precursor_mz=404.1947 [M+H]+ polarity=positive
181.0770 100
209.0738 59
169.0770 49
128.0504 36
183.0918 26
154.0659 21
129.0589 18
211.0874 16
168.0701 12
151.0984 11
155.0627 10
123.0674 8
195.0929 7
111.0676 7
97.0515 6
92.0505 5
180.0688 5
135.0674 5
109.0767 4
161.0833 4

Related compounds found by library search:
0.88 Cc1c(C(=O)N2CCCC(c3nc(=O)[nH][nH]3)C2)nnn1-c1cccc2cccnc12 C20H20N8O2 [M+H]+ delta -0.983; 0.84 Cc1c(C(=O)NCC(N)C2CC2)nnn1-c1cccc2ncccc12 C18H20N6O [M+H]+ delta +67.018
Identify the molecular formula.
C20H21N9O
What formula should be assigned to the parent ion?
C20H22N9O+
Major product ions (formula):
151.0984 C7H11N4+, 129.0589 C9H7N+, 128.0504 C9H6N+, 123.0674 C5H7N4+, 111.0676 C4H7N4+
Annotation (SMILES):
Cc1c(C(=O)N2CCC(c3nnc(N)[nH]3)CC2)nnn1-c1cccc2cccnc12
Which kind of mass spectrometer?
Bruker timsTOF Pro 2
Which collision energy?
60 eV
CCS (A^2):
197.5
